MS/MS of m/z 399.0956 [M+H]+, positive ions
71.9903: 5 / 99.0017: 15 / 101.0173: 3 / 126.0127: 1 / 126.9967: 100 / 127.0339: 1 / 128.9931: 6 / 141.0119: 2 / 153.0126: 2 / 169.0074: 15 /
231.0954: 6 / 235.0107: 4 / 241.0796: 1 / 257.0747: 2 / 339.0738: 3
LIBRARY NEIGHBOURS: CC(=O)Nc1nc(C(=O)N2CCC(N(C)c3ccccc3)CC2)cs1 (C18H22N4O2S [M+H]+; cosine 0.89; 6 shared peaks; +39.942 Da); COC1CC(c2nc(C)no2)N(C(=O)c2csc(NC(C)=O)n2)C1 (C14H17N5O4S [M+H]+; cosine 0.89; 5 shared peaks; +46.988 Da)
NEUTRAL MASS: 398.0871
CANDIDATE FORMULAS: C10H19ClN8O5S (-1.1 ppm), C19H18N4O2S2 (+3.0 ppm), C14H18F3N2O6P (+7.2 ppm); 219 CHNOPSFCl formulas within 10 ppm
FORMULA: C19H18N4O2S2
FRAGMENTS: 235.0107 C9H7N4S2+, 231.0954 C13H15N2S+, 169.0074 C6H5N2O2S+, 126.9967 C4H3N2OS+, 99.0017 C3H3N2S+
SMILES: CC(=O)Nc1nc(C(=O)Nc2nc3c(s2)CC(c2ccccc2)CC3)cs1
INSTRUMENT: Bruker timsTOF Pro 2
COLLISION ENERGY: 60 eV
CCS: 201.4
